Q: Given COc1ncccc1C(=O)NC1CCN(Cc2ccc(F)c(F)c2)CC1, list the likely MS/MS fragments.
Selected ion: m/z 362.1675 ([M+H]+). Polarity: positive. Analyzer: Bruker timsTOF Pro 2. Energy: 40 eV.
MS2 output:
strong, above 30% of base peak: 127.0359 [C7H5F2+],136.0397 [C7H6NO2+]
medium, 5-30%: 210.1095 [C12H14F2N+],78.0348
weak, below 5%: 80.0502,106.0292 [C6H4NO+],108.0450
